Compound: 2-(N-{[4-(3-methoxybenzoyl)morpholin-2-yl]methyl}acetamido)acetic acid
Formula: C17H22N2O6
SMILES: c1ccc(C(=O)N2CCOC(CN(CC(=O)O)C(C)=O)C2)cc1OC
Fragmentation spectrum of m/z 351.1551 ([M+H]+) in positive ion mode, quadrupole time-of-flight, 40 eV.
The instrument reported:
77.0390 (6, C6H5+), 92.0262 (3, C6H4O+), 98.0609 (3, C5H8NO+), 107.0497 (21, C7H7O+), 114.0557 (3, C5H8NO2+), 135.0449 (100, C8H7O2+), 178.0870 (4, C10H12NO2+)
Collision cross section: 180.9
